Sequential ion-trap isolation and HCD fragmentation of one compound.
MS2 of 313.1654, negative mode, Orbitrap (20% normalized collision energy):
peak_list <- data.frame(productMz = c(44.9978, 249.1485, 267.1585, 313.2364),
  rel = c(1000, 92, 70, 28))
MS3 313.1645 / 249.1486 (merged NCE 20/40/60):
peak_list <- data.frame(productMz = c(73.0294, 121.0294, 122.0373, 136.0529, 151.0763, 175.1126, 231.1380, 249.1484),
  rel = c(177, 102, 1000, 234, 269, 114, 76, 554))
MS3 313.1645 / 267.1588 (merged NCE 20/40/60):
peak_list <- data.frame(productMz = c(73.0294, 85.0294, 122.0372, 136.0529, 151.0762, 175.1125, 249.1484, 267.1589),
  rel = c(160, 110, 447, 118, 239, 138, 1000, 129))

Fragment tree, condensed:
C16H25O6-, minus CH4O3 gives C15H21O3-
C16H25O6-, minus CH2O2 gives C15H23O4-
adduct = [M+HCOO]-
formula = C15H24O4
smiles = C=C(C)C1CC(O)C(C)C12CC(O)C1(C)OC1C2O
